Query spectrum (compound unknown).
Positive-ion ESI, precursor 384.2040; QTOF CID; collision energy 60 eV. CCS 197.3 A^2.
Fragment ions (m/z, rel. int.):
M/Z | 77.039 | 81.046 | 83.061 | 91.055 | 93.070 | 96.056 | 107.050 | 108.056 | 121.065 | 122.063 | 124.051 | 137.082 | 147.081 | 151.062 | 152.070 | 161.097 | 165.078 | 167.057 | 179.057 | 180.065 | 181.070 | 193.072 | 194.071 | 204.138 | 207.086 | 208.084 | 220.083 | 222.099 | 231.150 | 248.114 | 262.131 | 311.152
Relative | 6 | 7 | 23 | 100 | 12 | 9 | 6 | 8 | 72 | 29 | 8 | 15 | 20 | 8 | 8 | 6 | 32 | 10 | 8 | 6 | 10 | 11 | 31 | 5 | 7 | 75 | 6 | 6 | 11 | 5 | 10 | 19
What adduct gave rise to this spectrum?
[M+H]+
Molecular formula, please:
C20H25N5O3
State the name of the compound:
8-{4-[(2-methoxyphenyl)methyl]piperidin-1-yl}-3,7-dimethyl-2,3,6,7-tetrahydro-1H-purine-2,6-dione
Candidate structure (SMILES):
COc1ccccc1CC1CCN(c2nc3c(c(=O)[nH]c(=O)n3C)n2C)CC1
